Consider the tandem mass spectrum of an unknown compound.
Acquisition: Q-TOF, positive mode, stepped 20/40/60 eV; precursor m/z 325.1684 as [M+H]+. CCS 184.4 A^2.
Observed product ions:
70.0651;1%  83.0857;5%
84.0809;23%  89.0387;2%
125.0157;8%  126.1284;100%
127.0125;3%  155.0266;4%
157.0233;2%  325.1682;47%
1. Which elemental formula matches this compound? C17H25ClN2O2
2. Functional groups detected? amide, methoxy, tertiary amine, benzene ring, piperidine, aryl chloride
3. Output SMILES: COc1ccc(Cl)cc1CNC(=O)CN1CCC(C)C(C)C1
